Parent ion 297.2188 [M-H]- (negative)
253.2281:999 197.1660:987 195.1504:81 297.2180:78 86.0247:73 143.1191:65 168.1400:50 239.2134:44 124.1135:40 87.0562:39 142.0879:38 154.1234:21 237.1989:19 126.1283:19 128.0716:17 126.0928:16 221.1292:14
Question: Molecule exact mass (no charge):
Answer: 298.2256
Question: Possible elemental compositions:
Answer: C16H30N2O3 (+1.5 ppm), C9H27FN8O2 (+6.6 ppm), C14H27FN6 (-6.9 ppm), C16H30F4 (-7.7 ppm); 5 CHNOPSFCl formulas within 10 ppm
Question: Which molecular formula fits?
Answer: C16H30N2O3
Question: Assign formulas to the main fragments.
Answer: 253.2281 C15H29N2O-, 197.1660 C11H21N2O-, 195.1504 C11H19N2O-, 143.1191 C7H15N2O-, 86.0247 C3H4NO2-
Question: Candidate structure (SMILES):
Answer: CCC(C)N(CC(=O)O)CC(=O)NC1CCCC(C)C1C
Question: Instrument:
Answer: Bruker timsTOF Pro 2
Question: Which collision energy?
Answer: 40 eV
Question: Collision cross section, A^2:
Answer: 177.3
